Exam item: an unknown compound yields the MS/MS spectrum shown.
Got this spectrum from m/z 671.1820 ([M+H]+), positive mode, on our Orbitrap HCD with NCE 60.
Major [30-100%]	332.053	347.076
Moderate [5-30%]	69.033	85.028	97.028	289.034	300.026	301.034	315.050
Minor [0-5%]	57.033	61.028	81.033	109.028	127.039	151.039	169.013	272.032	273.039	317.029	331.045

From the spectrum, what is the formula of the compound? C29H34O18
What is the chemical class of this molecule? Phenylpropanoids and polyketides > Flavonoids
Name: Limocitrin 3-O-sophoroside
Compound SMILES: COc1cc(-c2oc3c(OC)c(O)cc(O)c3c(=O)c2OC2OC(CO)C(O)C(O)C2OC2OC(CO)C(O)C(O)C2O)ccc1O
Where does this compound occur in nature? Paeonia tenuifolia
